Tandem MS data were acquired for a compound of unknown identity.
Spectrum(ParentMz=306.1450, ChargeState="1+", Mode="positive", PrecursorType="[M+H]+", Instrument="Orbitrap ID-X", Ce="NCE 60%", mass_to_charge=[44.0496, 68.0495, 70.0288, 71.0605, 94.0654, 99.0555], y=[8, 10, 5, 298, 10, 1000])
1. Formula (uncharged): C15H19N3O4
2. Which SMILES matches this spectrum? O(CC)C(=O)c1ccccc1NC(=O)CC1NCCNC1=O
